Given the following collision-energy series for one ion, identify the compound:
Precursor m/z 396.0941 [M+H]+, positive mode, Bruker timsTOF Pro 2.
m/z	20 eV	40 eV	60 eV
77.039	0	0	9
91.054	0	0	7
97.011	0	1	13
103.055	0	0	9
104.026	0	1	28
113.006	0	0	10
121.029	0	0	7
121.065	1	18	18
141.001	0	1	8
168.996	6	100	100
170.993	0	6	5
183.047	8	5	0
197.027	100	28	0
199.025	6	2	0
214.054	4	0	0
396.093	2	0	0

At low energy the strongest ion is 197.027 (C9H9O3S+), but at high energy 168.996 (C7H5O3S+) outgrows it.
1. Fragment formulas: 197.027 C9H9O3S+, 168.996 C7H5O3S+, 113.006 C5H5OS+, 104.026 C7H4O+, 97.011 C5H5S+
2. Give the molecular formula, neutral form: C18H21NO5S2
3. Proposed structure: O=S(=O)(CC)c1ccccc1C(=O)NC(C)c1ccc(S(C)(=O)=O)cc1
4. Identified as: 2-(ethanesulfonyl)-N-[1-(4-methanesulfonylphenyl)ethyl]benzamide
